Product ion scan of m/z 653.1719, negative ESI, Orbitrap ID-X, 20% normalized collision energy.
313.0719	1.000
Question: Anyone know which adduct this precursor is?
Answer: [M+HCOO]-
Question: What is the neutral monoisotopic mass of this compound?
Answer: 608.1741
Question: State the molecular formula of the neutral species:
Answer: C28H32O15
Question: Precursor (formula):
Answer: C29H33O17-
Question: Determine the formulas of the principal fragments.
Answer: 313.0719 C17H13O6-
Question: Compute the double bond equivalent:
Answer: 13
Question: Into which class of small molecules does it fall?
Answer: Phenylpropanoids and polyketides / Isoflavonoids
Question: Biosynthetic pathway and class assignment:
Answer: Shikimates and Phenylpropanoids / Isoflavonoids / Isoflavones
Question: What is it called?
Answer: Kakkalide
Question: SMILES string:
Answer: COc1ccc(-c2coc3cc(OC4OC(COC5OCC(O)C(O)C5O)C(O)C(O)C4O)c(OC)c(O)c3c2=O)cc1
Question: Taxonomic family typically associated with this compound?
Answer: Fabaceae
